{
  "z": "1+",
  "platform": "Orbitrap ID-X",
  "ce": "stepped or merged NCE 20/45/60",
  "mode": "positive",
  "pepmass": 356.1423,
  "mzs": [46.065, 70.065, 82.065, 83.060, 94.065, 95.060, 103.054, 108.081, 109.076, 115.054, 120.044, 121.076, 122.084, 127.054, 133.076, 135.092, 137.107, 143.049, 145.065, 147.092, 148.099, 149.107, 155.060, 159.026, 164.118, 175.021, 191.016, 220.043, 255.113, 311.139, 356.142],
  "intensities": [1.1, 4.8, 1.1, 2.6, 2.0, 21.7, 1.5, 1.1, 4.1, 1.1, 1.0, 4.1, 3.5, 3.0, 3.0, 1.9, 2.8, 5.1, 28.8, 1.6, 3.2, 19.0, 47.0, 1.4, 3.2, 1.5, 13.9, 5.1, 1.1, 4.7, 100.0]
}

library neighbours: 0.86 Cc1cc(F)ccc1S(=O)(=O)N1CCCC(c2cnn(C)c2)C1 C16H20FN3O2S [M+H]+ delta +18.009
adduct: [M+H]+
neutral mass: 355.1354
formula: C19H21N3O2S
smiles: Cn1cc(C2CCCN(S(=O)(=O)c3cccc4ccccc34)C2)cn1
